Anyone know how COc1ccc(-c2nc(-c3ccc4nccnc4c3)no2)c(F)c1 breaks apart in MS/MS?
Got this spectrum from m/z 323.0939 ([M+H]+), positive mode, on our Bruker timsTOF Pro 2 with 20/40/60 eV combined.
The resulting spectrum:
153.035   100 | 323.094   48 [C17H12FN4O2+] | 172.051   46 | 110.017   13 | 95.030   13 [C6H4F+] | 156.056   8 | 90.034   7 | 97.045   4 [C6H6F+]
